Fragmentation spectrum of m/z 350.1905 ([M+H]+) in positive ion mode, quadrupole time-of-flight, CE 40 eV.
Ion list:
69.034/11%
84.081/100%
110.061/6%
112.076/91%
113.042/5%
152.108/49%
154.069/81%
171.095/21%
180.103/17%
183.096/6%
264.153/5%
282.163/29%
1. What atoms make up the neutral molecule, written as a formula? C18H27N3O2S
2. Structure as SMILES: C1C(C(=O)NCc2nc(C(C)(C)C)cs2)CCCN1C(=O)C1CC1
